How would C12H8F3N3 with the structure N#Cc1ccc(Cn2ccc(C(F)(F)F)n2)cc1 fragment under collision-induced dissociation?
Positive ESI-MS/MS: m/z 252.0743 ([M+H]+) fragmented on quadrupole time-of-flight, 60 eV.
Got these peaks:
mz,intensity,formula
63.023,21,
89.039,999,C7H5+
90.035,50,
116.050,472,C8H6N+
